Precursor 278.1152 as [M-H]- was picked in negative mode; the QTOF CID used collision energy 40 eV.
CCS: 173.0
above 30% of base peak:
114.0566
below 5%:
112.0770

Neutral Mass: 279.1219
Formula: C13H17N3O4
Fragments: 114.0566 C5H8NO2-
Groups: carboxylic acid, amide, pyrrolidine
Smiles: n1c(C2CC2)noc1CCC(=O)N1CCCC1C(=O)O
